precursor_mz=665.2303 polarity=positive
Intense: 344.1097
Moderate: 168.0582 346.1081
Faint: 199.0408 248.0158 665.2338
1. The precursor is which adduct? [2M+Na]+
2. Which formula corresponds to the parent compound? C17H20FNO2S
3. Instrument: Bruker timsTOF Pro 2
4. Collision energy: stepped 20/40/60 eV
5. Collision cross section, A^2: 252.2
